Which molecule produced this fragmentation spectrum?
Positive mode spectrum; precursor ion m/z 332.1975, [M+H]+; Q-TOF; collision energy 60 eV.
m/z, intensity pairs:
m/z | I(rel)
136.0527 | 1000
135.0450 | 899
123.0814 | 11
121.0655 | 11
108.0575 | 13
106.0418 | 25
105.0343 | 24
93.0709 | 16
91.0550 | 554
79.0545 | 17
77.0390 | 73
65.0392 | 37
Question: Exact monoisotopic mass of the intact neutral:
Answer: 331.1896
Question: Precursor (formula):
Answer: C18H26N3O3+
Question: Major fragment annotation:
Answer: 135.0450 C8H7O2+; 91.0550 C7H7+; 77.0390 C6H5+; 65.0392 C5H5+
Question: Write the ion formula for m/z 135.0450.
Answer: C8H7O2+
Question: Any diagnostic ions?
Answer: 91.0550 = benzyl/tropylium; 77.0390 = phenyl
Question: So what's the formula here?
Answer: C18H25N3O3
Question: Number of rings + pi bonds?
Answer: 8
Question: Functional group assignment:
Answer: methoxy; tertiary amine; benzene ring; morpholine; pyrazole
Question: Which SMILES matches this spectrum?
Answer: COc1c(CN2CCOC(C)(c3cnn(C)c3)C2)cccc1OC
Question: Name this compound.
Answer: 4-[(2,3-dimethoxyphenyl)methyl]-2-methyl-2-(1-methyl-1H-pyrazol-4-yl)morpholine
